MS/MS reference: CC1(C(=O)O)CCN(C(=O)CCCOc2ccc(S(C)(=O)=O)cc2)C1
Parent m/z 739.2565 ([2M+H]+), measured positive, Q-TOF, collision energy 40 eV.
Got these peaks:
mass 84.0812 | I 2 | label C5H10N+; mass 130.0867 | I 5 | label C6H12NO2+; mass 198.1129 | I 12 | label C10H16NO3+; mass 324.1270 | I 12 | label C16H22NO4S+; mass 370.1325 | I 100 | label C17H24NO6S+
